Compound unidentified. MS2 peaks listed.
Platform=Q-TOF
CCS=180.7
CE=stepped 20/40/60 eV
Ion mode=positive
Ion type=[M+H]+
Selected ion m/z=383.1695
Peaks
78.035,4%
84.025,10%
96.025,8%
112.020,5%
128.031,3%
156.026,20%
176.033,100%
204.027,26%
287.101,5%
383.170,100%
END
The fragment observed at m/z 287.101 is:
C13H14F3N2O2+
Suggest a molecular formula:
C18H21F3N4O2
Q: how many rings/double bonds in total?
9
Which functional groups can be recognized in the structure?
amide, pyridine, piperidine, pyrazole, trifluoromethyl
Translate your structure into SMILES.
CCn1cc(C2CCN(C(=O)c3ncccc3OCC(F)(F)F)CC2)cn1
